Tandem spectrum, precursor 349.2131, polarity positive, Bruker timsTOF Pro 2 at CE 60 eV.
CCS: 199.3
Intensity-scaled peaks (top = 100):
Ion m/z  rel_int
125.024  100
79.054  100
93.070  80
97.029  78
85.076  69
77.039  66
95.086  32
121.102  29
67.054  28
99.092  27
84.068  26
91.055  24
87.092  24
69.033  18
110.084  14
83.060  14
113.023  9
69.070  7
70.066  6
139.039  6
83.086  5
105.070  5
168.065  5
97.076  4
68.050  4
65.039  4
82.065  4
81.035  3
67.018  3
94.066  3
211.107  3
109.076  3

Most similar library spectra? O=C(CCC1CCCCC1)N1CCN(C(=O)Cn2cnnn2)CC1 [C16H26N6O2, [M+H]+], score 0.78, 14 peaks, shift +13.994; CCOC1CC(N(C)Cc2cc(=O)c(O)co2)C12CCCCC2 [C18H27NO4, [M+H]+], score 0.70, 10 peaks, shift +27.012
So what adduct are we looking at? [M+H]+
Neutral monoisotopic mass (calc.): 348.2049
Which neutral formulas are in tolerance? C12H25F5N6 (-0.8 ppm), C22H27F3 (-1.9 ppm), C19H28N2O4 (+2.6 ppm), C18H31F2O2P (+8.2 ppm), C16H30ClFN4O (-9.7 ppm); 31 CHNOPSFCl formulas within 10 ppm
Formula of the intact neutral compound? C19H28N2O4
Precursor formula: C19H29N2O4+
Functional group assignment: amide, tertiary amine, piperazine
Structure, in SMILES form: O=C(CCC1CCCCC1)N1CCN(Cc2cc(=O)c(O)co2)CC1
